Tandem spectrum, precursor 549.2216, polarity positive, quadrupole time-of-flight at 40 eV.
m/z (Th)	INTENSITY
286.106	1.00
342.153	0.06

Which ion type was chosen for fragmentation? [2M+Na]+
Elemental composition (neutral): C14H17NO4
Major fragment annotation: 286.106 C14H17NNaO4+
